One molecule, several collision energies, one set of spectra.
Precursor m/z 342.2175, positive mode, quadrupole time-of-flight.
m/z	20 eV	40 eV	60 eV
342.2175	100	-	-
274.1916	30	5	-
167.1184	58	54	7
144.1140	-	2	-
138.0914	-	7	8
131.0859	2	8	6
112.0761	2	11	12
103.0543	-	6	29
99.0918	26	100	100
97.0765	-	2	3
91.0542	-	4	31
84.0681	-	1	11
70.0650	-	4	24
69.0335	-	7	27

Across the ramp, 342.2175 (C20H28N3O2+) is the base peak at the low end and 99.0918 (C5H11N2+) at the high end.
Question: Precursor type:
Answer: [M+H]+
Question: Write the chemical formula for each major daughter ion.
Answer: 274.1916 C16H24N3O+; 167.1184 C9H15N2O+; 112.0761 C6H10NO+; 103.0543 C8H7+; 99.0918 C5H11N2+; 91.0542 C7H7+; 84.0681 C4H8N2+; 70.0650 C4H8N+
Question: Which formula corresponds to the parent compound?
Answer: C20H27N3O2
Question: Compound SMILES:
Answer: O=C(CN1CCN(C(=O)C2CC2)CC1)NCC1(c2ccccc2)CC1
